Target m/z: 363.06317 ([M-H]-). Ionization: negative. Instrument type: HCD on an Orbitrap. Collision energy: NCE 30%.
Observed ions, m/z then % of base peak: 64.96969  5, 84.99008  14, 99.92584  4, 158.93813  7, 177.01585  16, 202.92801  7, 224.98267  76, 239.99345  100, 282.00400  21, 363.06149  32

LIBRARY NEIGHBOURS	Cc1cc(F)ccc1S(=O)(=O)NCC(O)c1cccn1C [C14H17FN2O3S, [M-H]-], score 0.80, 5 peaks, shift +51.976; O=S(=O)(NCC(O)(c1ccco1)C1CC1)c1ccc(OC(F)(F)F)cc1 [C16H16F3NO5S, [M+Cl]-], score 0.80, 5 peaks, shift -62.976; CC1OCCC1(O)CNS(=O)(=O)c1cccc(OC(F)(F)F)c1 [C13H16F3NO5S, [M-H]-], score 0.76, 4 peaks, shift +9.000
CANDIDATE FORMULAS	C14H15F3N2O4S (0.0 ppm), C12H17F5N2OS2 (+0.5 ppm), C12H10ClFN10O (-2.0 ppm), C28H9F (+4.4 ppm); 79 CHNOPSFCl formulas within 5 ppm
FORMULA	C14H15F3N2O4S
PRECURSOR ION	C14H14F3N2O4S-
FRAGMENTS	84.99008 CF3O-, 64.96969 HO2S-
GROUPS	alcohol; sulfonamide; benzene ring; trifluoromethyl
SMILES	Cn1cccc1C(O)CNS(=O)(=O)c1ccc(OC(F)(F)F)cc1
